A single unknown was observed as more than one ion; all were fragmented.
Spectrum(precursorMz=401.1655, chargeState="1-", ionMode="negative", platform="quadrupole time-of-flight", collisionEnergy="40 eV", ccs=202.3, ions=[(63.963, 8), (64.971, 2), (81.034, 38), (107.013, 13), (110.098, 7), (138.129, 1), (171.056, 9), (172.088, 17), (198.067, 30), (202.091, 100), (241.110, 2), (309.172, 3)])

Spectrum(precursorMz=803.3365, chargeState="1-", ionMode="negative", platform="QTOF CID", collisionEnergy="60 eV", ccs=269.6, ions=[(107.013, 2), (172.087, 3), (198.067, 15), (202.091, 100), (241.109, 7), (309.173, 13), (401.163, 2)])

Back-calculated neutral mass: 402.1728 from 401.1655 as [M-H]-, 402.1719 from 803.3365 as [2M-H]-.
Formula: C20H26N4O3S
Fragments: from the [M-H]- precursor, 202.091 C9H16NO2S-, 198.067 C11H8N3O-, 172.088 C10H10N3-, 110.098 C7H12N-, 63.963 O2S-
Smiles: O=C(Nc1cnn(Cc2ccccc2)c1)N1CCS(=O)(=O)C2(CCCCC2)C1
